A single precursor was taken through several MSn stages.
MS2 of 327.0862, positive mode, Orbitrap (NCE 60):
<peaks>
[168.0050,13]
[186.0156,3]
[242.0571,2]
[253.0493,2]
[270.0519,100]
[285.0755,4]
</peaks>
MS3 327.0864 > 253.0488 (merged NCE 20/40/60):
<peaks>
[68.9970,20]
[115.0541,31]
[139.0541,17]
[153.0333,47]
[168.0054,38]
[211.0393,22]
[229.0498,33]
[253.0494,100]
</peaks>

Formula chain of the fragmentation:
C18H15O6+ -(C3H6O2)-> C15H9O4+
Question: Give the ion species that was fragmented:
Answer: [M+H]+
Question: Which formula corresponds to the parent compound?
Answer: C18H14O6
Question: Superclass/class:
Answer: Phenylpropanoids and polyketides > Flavonoids
Question: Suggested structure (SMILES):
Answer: c1ccccc1-c1cc(=O)c2c(O)cc(OC(C)=O)c(OC)c2o1
